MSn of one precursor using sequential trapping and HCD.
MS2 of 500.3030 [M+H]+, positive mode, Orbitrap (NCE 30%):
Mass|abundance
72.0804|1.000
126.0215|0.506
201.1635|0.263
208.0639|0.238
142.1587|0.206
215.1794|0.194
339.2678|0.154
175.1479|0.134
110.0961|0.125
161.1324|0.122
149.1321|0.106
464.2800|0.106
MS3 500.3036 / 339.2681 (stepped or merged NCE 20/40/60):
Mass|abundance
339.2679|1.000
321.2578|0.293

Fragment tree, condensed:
C26H46NO6S+, minus C2H11NO5S gives C24H35O+
FORMULA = C26H45NO6S
SMILES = CC(CCC(=O)NCCS(=O)(=O)O)C1CCC2C3C(O)CC4CC(O)CCC4(C)C3CCC12C
MAIN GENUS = Homo
